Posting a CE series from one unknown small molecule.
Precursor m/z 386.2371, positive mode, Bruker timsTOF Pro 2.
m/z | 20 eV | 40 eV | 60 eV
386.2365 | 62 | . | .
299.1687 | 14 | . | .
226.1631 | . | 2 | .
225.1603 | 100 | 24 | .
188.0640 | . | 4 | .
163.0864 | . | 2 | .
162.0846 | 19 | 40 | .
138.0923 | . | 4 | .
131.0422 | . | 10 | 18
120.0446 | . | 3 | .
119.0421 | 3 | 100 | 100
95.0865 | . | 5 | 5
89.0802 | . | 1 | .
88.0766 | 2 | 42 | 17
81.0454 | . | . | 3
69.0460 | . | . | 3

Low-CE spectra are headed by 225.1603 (C12H21N2O2+); high-CE spectra are headed by 119.0421 (C4H5F2N2+).
{"adduct": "[M+H]+", "formula": "C18H29F2N5O2", "smiles": "CN(Cc1nccn1C(F)F)C(=O)NCC1(N2CCOCC2)CCCCC1"}
